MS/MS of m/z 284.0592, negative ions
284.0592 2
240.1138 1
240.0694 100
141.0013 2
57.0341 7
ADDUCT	[M-H]-
CANDIDATE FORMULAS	C14H12N3O2P (-0.8 ppm), C7H16ClN5O3S (+0.8 ppm), C12H15NO5S (-2.2 ppm), C7H14Cl2FN7 (-2.5 ppm), C11H13FN3O3P (-4.8 ppm); 15 CHNOPSFCl formulas within 5 ppm
FORMULA	C12H15NO5S
FRAGMENTS	240.0694 C11H14NO3S-; 57.0341 C3H5O-
RDBE	6
SMILES	O=C(O)CC1COCCN1S(=O)(=O)c1ccccc1
INSTRUMENT	Orbitrap ID-X
COLLISION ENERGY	20% (normalized)
